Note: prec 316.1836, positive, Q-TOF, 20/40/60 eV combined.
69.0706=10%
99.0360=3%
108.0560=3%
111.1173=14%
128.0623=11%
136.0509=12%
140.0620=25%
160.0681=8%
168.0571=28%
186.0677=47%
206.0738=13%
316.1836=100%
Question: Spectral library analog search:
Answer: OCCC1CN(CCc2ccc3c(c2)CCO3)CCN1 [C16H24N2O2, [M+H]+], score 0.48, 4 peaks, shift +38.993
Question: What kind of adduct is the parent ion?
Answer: [M+H]+
Question: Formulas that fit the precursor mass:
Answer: C17H27ClFNO (-0.6 ppm), C15H23F2N3O2 (+1.6 ppm), C8H20F3N9O (+6.4 ppm), C13H22F5N3 (+9.3 ppm), C10H21F4N7 (-9.9 ppm); 23 CHNOPSFCl formulas within 10 ppm
Question: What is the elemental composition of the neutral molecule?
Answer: C15H23F2N3O2
Question: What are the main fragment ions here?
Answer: 186.0677 C7H9FN3O2+, 168.0571 C7H7FN3O+, 140.0620 C6H7FN3+
Question: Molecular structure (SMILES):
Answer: CCC1CCCCC1OCC(=O)Nc1c(C(F)F)n[nH]c1C
Question: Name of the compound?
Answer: N-[3-(difluoromethyl)-5-methyl-1H-pyrazol-4-yl]-2-[(2-ethylcyclohexyl)oxy]acetamide
